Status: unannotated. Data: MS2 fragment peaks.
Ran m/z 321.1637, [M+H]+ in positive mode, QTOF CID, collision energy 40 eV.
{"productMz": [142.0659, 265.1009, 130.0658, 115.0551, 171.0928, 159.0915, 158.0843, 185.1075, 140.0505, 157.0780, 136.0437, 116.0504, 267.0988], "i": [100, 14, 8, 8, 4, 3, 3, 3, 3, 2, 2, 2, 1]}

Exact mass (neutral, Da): 320.1558. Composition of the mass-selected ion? C17H25N2O2S+. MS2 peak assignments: 265.1009 C13H17N2O2S+, 142.0659 C10H8N+, 130.0658 C9H8N+. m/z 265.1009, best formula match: C13H17N2O2S+. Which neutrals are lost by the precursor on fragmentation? C4H8 (butene) to 265.1009. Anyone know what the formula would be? C17H24N2O2S. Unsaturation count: 7. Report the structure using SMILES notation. CC(C)(C)N(CCS(C)(=O)=O)Cc1ccc2ccccc2n1.
